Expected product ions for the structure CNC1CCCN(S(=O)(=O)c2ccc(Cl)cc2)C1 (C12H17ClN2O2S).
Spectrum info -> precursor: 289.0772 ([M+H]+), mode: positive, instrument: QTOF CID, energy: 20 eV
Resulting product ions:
111.0002  2 C6H4Cl+
174.9625  13 C6H4ClO2S+
203.9886  28 C7H7ClNO2S+
258.0357  100 C11H13ClNO2S+
289.0778  56 C12H18ClN2O2S+
